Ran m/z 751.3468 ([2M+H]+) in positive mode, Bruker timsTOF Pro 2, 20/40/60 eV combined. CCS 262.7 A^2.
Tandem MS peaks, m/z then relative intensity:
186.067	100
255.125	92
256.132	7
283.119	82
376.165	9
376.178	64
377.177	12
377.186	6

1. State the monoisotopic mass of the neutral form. 375.1695
2. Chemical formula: C21H21N5O2
3. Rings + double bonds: 14
4. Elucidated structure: O=C(Nc1ccccc1)C1CCCN1C(=O)c1ccc(Cn2cncn2)cc1
5. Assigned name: N-phenyl-1-{4-[(1H-1,2,4-triazol-1-yl)methyl]benzoyl}pyrrolidine-2-carboxamide
